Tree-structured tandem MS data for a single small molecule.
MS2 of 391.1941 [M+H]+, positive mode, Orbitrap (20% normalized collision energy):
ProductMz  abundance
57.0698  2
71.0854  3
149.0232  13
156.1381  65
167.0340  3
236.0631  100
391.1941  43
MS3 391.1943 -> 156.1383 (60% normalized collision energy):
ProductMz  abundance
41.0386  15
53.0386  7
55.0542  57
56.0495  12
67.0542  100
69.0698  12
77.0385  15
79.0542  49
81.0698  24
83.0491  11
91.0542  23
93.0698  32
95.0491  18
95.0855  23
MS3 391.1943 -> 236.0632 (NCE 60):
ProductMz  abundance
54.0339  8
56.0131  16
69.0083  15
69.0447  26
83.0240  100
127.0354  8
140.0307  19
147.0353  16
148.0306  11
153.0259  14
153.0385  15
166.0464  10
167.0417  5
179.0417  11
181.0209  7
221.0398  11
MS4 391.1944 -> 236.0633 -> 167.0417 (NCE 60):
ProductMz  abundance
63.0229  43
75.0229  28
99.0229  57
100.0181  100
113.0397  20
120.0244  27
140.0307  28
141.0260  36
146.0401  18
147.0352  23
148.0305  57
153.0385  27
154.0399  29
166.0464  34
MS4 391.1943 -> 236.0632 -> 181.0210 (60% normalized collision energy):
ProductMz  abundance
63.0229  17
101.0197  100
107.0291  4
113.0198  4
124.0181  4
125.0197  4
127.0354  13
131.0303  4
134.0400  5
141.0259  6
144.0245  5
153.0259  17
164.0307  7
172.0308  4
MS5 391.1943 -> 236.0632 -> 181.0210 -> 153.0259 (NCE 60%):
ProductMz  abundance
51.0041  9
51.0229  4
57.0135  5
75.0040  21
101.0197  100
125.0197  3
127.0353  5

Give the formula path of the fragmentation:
C20H25F2N4O2+ -(C11H7F2N3O)-> C9H18NO+
C20H25F2N4O2+ -(C9H17NO)-> C11H8F2N3O+
1. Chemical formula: C20H24F2N4O2
2. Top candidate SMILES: C1CC2(CCCN(C(=O)Nc3cc(-c4ccc(F)cc4F)nn3C)C2)CCO1
